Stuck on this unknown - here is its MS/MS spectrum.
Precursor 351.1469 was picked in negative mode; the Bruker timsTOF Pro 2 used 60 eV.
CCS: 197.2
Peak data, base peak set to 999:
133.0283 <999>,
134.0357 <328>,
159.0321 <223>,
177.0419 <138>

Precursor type [M-H]-; M(neutral) = 351.1469 + 1.0073 = 352.1542 Da.
59 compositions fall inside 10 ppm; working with C19H20N4O3 (+1.8 ppm; RDBE 12).
Fragment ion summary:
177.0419 C7H5N4O2-, loss of C12H14O
159.0321 C7H3N4O-, loss of C12H16O2
134.0357 C6H4N3O-, loss of C13H15NO2
Cleaved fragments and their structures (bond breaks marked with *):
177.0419 *NC(=O)c1cnc2[nH]c(=O)[nH]c2c1
134.0357 *c1cnc2[nH]c(=O)[nH]c2c1
Output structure COc1ccc(C2(NC(=O)c3cnc4[nH]c(=O)[nH]c4c3)CCCC2)cc1, formula C19H20N4O3.
